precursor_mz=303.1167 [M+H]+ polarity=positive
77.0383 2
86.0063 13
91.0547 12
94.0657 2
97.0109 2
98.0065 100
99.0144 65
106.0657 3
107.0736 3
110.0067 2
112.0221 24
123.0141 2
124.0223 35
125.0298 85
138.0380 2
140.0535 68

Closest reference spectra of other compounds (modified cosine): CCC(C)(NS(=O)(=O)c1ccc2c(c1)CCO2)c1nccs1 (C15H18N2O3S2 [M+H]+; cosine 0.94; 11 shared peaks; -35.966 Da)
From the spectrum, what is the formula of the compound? C16H18N2O2S
Calculated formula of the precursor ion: C16H19N2O2S+
Annotate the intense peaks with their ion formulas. 140.0535 C7H10NS+; 125.0298 C6H7NS+; 124.0223 C6H6NS+; 112.0221 C5H6NS+; 86.0063 C3H4NS+
Indicative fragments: 91.0547 = benzyl/tropylium
Please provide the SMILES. CCC(C)(NC(=O)C1Cc2ccccc2O1)c1nccs1
Which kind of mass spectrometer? Bruker timsTOF Pro 2
Energy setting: 60 eV
Collision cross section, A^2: 167.8
